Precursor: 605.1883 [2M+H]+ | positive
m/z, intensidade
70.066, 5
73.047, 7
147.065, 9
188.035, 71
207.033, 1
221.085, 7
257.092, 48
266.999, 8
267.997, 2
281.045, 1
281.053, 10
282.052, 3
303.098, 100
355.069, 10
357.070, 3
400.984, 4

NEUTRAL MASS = 302.0903
FORMULA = C15H14N2O5
PRECURSOR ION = C30H29N4O10+
FRAGMENTS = 303.098 C15H15N2O5+, 257.092 C14H13N2O3+, 188.035 C10H6NO3+, 70.066 C4H8N+
DIAGNOSTIC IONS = 70.066 = pyrrolinium (proline/pyrrolidine immonium)
SMILES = CN1C(=O)c2ccc(C(=O)N3CCCC3C(=O)O)cc2C1=O
NAME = (2S)-1-(2-methyl-1,3-dioxo-2,3-dihydro-1H-isoindole-5-carbonyl)pyrrolidine-2-carboxylic acid
INSTRUMENT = Bruker timsTOF Pro 2
COLLISION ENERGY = 20/40/60 eV combined
CCS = 231.2
